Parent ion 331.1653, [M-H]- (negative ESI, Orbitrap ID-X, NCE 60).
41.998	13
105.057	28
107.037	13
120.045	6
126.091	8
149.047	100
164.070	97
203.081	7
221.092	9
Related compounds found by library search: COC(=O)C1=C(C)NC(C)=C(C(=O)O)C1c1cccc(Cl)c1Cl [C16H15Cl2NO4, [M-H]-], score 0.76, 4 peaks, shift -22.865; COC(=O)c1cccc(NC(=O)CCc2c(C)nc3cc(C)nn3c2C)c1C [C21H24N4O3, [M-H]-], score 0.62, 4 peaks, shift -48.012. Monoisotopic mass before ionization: 332.1736. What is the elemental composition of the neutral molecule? C18H24N2O4. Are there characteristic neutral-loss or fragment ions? 41.998 = cyanate. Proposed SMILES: COC(=O)c1ccc(NC(=O)CNC(=O)C2CCCCC2)c(C)c1.
